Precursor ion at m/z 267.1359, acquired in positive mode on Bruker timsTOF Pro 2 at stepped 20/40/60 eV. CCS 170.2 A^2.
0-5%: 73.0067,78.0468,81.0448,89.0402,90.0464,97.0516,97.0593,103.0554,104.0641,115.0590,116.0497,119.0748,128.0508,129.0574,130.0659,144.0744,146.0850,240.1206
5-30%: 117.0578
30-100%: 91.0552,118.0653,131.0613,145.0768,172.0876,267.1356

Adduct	[M+H]+
Formula	C14H14N6
Smiles	Cc1cc(CNc2cnccn2)ccc1-n1cncn1
